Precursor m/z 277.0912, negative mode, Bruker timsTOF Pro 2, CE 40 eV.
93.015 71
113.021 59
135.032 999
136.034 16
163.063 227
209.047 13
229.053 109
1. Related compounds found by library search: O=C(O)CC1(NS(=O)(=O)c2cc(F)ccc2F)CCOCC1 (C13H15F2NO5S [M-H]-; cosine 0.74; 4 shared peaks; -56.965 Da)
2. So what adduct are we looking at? [M-H]-
3. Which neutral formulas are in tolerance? C13H12F2N4O (+2.0 ppm), C12H16F2O5 (+6.8 ppm), C9H18ClF3N2O2 (-8.7 ppm); 26 CHNOPSFCl formulas within 10 ppm
4. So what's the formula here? C13H12F2N4O
5. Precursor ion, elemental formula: C13H11F2N4O-
6. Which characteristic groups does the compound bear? amide, benzene ring, aryl fluoride
7. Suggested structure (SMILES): O=C(Nc1n[nH]c(C2CCC2)n1)c1cc(F)ccc1F
